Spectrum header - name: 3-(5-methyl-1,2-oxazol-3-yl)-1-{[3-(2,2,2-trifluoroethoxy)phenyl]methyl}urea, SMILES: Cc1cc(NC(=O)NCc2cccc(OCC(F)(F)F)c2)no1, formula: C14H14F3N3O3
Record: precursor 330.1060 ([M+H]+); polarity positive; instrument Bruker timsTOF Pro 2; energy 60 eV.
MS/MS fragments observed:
77.039=19;78.047=72;83.011=5 [C2H2F3+];89.039=3 [C7H5+];90.047=4;
91.055=79;97.045=3;99.056=6 [C4H7N2O+];101.039=3;105.034=3;
106.042=19;107.050=46;109.045=4;141.052=4;169.048=2;
189.053=100 [C9H8F3O+]
CCS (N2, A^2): 168.3
